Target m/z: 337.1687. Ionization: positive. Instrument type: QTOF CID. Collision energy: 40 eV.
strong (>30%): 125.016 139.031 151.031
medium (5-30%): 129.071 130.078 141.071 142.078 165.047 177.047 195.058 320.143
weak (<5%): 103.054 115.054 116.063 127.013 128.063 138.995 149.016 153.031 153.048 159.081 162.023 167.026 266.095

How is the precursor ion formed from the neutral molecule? [M+H]+
Key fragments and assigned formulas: 177.047 C11H10Cl+, 165.047 C10H10Cl+, 151.031 C9H8Cl+, 139.031 C8H8Cl+, 125.016 C7H6Cl+
Mass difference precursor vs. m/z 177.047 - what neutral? C7H16N2O2
Which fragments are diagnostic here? 125.016 = chlorobenzyl
Neutral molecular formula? C18H25ClN2O2
Write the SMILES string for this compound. CC1(C)CN(C(=O)C2(c3ccccc3Cl)CCOCC2)CCN1
